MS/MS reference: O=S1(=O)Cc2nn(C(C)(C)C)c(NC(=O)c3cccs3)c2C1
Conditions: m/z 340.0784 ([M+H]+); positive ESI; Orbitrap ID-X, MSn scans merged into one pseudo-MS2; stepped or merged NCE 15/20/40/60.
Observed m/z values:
82.9949:7 (C4H3S+)|108.0554:3|110.9898:100 (C5H3OS+)|111.0551:3|136.0504:3|202.0435:3 (C10H8N3S+)|220.0541:52 (C10H10N3OS+)|284.0161:20 (C10H10N3O3S2+)
